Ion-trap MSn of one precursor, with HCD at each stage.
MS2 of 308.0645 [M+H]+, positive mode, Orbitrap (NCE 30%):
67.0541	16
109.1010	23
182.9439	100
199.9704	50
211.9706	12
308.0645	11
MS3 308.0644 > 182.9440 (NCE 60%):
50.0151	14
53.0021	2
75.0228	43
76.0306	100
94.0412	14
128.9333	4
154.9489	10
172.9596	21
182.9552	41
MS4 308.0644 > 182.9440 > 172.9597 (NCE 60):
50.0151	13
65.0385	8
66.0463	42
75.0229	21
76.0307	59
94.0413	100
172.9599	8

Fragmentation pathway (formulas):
C15H19BrNO+ -(C8H15N)-> C7H4BrO+
What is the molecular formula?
C15H18BrNO
Translate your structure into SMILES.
O=C(NCCC1=CCCCC1)c1ccccc1Br
